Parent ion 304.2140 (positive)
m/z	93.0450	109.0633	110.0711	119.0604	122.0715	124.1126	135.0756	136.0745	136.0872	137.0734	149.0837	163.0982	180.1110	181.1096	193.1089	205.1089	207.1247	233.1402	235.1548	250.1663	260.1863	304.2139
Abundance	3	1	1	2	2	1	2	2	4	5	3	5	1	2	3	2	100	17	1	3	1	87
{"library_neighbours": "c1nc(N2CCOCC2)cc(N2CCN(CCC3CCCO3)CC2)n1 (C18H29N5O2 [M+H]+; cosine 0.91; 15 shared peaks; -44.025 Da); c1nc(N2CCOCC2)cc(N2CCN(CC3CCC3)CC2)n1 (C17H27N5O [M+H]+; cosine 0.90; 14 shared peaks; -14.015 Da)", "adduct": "[M+H]+", "formula": "C16H25N5O", "rdbe": "7", "smiles": "c1nc(N2CCOCC2)cc(N2CCN(CC3CC3)CC2)n1", "instrument": "Bruker timsTOF Pro 2", "collision_energy": "stepped 20/40/60 eV", "ccs": "179.4"}
